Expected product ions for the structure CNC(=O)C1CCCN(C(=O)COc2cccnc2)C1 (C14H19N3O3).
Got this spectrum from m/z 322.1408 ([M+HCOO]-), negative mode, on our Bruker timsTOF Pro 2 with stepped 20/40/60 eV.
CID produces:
30-100%:
94.0299
5-30%:
78.0342, 276.1368
0-5%:
134.0234
Collision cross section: 174.9
